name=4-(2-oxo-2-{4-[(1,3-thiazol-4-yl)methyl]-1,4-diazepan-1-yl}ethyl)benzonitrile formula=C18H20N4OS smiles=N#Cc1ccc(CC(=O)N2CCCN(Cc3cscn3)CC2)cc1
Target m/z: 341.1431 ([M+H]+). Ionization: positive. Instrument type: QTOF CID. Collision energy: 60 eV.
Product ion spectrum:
Major, >30%: 70.995, 98.006 [C4H4NS+], 116.050 [C8H6N+] | Moderate, 5-30%: 89.039 [C7H5+] | Minor, <5%: 98.084 [C5H10N2+], 127.032 [C5H7N2S+], 141.049 [C6H9N2S+], 142.064 [C10H8N+], 213.104
CCS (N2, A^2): 175.4
